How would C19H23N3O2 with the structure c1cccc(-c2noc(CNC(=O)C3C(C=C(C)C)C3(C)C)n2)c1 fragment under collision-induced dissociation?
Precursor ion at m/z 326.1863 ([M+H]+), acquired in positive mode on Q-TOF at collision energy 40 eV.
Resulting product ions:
67.055 9 C5H7+
69.070 6 C5H9+
77.039 9 C6H5+
79.054 15 C6H7+
81.070 100 C6H9+
93.070 5 C7H9+
95.086 23 C7H11+
105.070 5 C8H9+
107.085 4 C8H11+
109.065 10 C7H9O+
109.101 11 C8H13+
119.061 11 C7H7N2+
121.101 5 C9H13+
123.117 94 C9H15+
145.040 35 C8H5N2O+
151.112 7 C10H15O+
Collision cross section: 183.8
